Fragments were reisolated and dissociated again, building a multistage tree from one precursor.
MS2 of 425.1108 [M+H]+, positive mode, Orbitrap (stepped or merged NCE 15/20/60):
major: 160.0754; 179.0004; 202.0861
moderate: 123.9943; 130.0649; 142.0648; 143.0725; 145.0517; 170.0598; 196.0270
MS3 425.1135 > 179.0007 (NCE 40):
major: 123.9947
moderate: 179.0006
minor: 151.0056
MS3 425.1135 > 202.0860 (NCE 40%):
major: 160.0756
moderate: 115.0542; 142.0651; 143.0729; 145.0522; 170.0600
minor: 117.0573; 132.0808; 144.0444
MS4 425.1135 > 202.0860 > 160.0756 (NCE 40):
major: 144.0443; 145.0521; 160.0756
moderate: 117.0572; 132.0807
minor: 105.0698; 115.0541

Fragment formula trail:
C20H18ClN6O3+ -(C8H6ClN5O)-> C12H12NO2+ -(C2H2O)-> C10H10NO+
1. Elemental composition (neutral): C20H17ClN6O3
2. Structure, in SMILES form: COC(=O)C(Cc1c[nH]c2ccccc12)NC(=O)c1ccc(Cl)cc1-n1cnnn1
